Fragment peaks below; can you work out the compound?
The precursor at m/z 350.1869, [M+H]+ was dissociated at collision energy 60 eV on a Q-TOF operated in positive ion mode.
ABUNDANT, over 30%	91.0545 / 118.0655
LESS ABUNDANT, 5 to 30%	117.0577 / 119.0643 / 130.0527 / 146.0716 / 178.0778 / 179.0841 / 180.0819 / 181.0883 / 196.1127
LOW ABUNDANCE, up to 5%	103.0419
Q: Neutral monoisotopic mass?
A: 349.1790
Q: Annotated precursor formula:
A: C21H24N3O2+
Q: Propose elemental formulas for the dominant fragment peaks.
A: 146.0716 C8H8N3+, 118.0655 C8H8N+, 91.0545 C7H7+
Q: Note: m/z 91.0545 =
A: C7H7+
Q: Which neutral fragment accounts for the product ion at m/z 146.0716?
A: C13H16O2
Q: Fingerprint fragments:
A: 91.0545 = benzyl/tropylium
Q: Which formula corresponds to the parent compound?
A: C21H23N3O2
Q: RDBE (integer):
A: 12
Q: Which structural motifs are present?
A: aniline nitrogen, benzene ring
Q: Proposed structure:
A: c1ccc(Cc2ccccc2NCc2noc(C3CCOCC3)n2)cc1
